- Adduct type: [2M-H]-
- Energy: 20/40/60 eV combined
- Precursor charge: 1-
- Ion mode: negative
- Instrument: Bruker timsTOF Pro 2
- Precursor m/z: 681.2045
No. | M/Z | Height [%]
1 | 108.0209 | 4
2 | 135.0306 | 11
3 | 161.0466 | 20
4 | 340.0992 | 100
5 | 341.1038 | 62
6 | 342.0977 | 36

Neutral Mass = 341.1059
Formula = C15H15N7OS
Fragments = 340.0992 C15H14N7OS-
Smiles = CCc1cc2c(NC(C)c3nnc4c(=O)[nH]ccn34)ncnc2s1
